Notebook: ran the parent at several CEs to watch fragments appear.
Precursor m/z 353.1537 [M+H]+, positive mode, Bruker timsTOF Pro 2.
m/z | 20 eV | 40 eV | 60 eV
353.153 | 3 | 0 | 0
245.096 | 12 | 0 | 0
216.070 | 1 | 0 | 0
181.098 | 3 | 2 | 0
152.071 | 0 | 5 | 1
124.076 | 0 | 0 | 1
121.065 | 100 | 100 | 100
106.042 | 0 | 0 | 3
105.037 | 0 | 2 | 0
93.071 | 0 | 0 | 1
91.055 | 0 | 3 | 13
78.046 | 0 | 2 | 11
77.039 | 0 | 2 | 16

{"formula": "C17H24N2O4S", "name": "N-(1-methanesulfinylpropan-2-yl)-1-[(4-methoxyphenyl)methyl]-5-oxopyrrolidine-3-carboxamide", "smiles": "COc1ccc(CN2CC(C(=O)NC(C)CS(C)=O)CC2=O)cc1"}
